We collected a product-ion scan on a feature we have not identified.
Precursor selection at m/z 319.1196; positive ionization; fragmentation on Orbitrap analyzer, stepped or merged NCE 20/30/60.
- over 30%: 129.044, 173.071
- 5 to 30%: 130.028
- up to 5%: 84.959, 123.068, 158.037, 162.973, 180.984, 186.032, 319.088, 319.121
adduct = [M+H]+
formula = C18H14N4O2
smiles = O=c1c2ccccc2ncn1CCn1cnc2ccccc2c1=O
